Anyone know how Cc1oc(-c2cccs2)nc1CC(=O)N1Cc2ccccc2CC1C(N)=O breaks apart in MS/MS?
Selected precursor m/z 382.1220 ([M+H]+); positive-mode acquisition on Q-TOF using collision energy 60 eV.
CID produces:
{"peaks": [[132.0816, 100, "C9H10N+"], [110.0067, 71], [130.0660, 70, "C9H8N+"], [178.0329, 44, "C9H8NOS+"], [110.9905, 16], [117.0584, 12, "C8H7N+"], [158.0608, 10, "C10H8NO+"], [115.0550, 10, "C9H7+"], [105.0705, 6, "C8H9+"], [103.0551, 6, "C8H7+"], [206.0278, 4, "C10H8NO2S+"], [112.0026, 4]]}
CCS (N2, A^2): 181.5
